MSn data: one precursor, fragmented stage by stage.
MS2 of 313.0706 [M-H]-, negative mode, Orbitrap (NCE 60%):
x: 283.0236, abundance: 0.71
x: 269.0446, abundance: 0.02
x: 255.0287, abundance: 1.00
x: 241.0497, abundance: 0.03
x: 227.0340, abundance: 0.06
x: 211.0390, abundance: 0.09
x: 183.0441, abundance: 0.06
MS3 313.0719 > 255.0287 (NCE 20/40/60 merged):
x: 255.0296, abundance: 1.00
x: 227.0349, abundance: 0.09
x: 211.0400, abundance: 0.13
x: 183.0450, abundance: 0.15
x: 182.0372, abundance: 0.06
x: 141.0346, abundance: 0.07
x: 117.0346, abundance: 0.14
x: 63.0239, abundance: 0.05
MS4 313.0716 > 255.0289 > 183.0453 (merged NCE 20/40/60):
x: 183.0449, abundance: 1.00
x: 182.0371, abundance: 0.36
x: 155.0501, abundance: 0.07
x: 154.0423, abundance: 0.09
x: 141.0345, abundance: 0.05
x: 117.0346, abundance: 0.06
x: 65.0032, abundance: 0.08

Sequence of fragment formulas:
C17H13O6- -(C3H6O)-> C14H7O5-
So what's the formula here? C17H14O6
Natural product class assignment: Shikimates and Phenylpropanoids; Flavonoids
Q: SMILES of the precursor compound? COc1ccc(-c2oc3cc(O)cc(O)c3c(=O)c2OC)cc1
Identify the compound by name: Ermanin
